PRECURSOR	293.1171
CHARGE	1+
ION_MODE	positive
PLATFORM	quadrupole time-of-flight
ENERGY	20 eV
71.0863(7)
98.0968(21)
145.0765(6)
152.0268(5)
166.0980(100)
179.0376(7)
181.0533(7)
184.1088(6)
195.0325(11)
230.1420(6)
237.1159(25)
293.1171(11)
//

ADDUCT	[M+H]+
CANDIDATE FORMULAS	C10H18FN4O3P (-0.8 ppm), C7H16F4N6S (+1.7 ppm), C14H17ClN4O (+2.5 ppm), C16H17FO4 (-4.3 ppm); 39 CHNOPSFCl formulas within 10 ppm
FORMULA	C14H17ClN4O
FRAGMENTS	166.0980 C8H12N3O+, 71.0863 C5H11+
SMILES	CC(C)CCn1cc(C(=O)Nc2ccccc2Cl)nn1
NAME	N-(2-chlorophenyl)-1-(3-methylbutyl)-1H-1,2,3-triazole-4-carboxamide
